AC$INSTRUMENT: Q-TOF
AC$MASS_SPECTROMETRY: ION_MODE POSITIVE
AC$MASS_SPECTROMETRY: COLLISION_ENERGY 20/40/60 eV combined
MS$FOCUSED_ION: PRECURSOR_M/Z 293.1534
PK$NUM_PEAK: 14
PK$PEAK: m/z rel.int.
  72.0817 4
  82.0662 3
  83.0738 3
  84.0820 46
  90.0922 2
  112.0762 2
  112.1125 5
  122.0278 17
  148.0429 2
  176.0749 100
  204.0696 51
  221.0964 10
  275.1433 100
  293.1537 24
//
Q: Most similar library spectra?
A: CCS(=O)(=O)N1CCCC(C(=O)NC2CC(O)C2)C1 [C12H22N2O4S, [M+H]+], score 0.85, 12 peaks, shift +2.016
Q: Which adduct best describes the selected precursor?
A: [M+H]+
Q: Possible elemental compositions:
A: C12H24N2O4S (+1.5 ppm), C12H22ClFN4O (-1.7 ppm), C14H26Cl2N2 (-4.0 ppm), C14H25ClO4 (+6.8 ppm); 24 CHNOPSFCl formulas within 10 ppm
Q: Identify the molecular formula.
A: C12H24N2O4S
Q: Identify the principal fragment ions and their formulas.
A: 275.1433 C12H23N2O3S+, 204.0696 C8H14NO3S+, 176.0749 C7H14NO2S+
Q: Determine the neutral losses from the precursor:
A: H2O (water) to 275.1433
Q: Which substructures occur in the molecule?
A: amide, alcohol, sulfonamide, piperidine
Q: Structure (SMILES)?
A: C(O)(CC)CNC(=O)C1CCCN(S(=O)(=O)CC)C1
